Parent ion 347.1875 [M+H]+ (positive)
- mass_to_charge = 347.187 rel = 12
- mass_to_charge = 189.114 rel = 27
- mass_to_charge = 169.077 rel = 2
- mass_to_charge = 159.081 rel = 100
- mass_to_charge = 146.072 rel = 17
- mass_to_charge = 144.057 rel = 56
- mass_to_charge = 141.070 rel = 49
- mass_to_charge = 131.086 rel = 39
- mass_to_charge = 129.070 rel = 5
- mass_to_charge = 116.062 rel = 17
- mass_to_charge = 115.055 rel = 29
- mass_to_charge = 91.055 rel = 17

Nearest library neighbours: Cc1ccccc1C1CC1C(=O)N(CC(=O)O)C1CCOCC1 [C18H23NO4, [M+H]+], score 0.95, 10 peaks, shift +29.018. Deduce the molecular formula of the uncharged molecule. C21H22N4O. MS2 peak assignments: 159.081 C11H11O+; 144.057 C8H6N3+; 141.070 C11H9+; 131.086 C10H11+; 115.055 C9H7+. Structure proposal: C1CN(C(=O)C2CC2c2ccccc2C)CCN1c1ccc(C#N)cn1. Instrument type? Bruker timsTOF Pro 2. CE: stepped 20/40/60 eV. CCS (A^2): 179.9.
